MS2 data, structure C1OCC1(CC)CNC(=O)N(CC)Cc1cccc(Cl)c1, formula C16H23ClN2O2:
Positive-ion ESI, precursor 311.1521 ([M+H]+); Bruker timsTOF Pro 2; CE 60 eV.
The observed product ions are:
m/z 89.0391 (135) <C7H5+> / 99.0000 (70) / 125.0158 (999) <C7H6Cl+>.
